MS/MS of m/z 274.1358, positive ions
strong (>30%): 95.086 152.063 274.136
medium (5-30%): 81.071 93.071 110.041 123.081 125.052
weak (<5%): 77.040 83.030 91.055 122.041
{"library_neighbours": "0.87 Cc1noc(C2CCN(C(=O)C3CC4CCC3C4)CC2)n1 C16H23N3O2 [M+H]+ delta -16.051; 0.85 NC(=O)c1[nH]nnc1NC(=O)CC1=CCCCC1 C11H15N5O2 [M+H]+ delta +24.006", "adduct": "[M+H]+", "neutral_mass": "273.1277", "candidate_formulas": "C15H16FN3O (+2.9 ppm), C7H20FN5O3S (+5.3 ppm), C8H13F2N9 (+8.5 ppm), C10H19N5O2S (+9.4 ppm), C12H20FN3OS (-9.5 ppm); 16 CHNOPSFCl formulas within 10 ppm", "formula": "C15H16FN3O", "fragments": "152.063 C7H7FN3+, 123.081 C8H11O+, 95.086 C7H11+, 81.071 C6H9+", "smiles": "O=C(Nc1n[nH]c2cc(F)ccc12)C(C1CC1)C1CC1", "instrument": "Bruker timsTOF Pro 2", "collision_energy": "stepped 20/40/60 eV", "ccs": "162.4"}
